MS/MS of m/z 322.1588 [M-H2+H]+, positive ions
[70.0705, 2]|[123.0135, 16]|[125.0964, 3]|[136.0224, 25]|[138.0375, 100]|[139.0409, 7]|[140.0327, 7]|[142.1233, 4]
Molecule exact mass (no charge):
323.1667
What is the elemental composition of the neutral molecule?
C16H25N3O2S
What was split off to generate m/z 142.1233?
C8H8N2OS
Give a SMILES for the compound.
C1CC1C(NC(=O)NCC1CCOC1C(C)C)c1nccs1
MS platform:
Bruker timsTOF Pro 2
Energy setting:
40 eV
CCS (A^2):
173.5
